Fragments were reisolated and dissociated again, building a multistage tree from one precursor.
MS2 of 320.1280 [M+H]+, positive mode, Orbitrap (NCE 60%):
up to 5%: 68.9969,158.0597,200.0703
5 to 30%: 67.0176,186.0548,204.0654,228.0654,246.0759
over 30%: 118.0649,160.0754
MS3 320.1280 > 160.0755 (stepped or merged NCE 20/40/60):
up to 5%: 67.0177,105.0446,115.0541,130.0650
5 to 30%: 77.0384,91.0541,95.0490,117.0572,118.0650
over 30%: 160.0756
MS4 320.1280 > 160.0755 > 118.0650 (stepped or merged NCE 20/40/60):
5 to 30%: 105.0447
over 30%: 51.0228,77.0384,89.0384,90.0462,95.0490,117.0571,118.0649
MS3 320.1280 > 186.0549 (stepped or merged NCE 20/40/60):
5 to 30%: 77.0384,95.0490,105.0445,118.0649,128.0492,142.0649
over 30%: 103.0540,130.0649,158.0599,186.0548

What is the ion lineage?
C20H18NO3+ -(C10H8O2)-> C10H10NO+ -(C2H2O)-> C8H8N+
C20H18NO3+ -(C9H10O)-> C11H8NO2+
Q: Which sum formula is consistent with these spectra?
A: C20H17NO3
Q: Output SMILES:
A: CC(=O)c1c(O)cc(=O)n(-c2ccccc2)c1-c1ccc(C)cc1
